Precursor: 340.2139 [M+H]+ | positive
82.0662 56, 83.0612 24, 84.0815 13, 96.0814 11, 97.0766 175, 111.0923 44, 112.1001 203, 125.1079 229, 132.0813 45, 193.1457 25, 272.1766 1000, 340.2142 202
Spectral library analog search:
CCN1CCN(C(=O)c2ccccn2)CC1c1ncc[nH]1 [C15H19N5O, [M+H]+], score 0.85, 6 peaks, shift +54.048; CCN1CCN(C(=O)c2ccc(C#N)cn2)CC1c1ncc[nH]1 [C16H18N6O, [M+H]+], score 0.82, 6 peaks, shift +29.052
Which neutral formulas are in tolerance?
C16H34FNOS2 (+0.1 ppm), C19H25N5O (+2.1 ppm), C17H30N3O2P (-2.8 ppm), C11H29N7O3S (+4.0 ppm), C14H25F4N5 (+5.9 ppm); 21 CHNOPSFCl formulas within 10 ppm
Elemental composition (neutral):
C19H25N5O
Assigned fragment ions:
272.1766 C16H22N3O+; 132.0813 C9H10N+; 125.1079 C7H13N2+; 112.1001 C6H12N2+; 111.0923 C6H11N2+; 97.0766 C5H9N2+; 82.0662 C5H8N+
Rings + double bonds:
10
What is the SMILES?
O=C(CN1CCN(CCn2ccnc2)CC1)N1CCc2ccccc21
Which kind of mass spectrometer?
Bruker timsTOF Pro 2
Collision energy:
stepped 20/40/60 eV
Collision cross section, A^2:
258.8
